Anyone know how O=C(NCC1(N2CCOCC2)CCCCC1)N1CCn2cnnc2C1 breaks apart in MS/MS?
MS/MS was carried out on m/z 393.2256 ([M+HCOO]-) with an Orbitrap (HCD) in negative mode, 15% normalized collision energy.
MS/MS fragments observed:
44.998; 49
123.067; 10
347.220; 100
393.226; 8
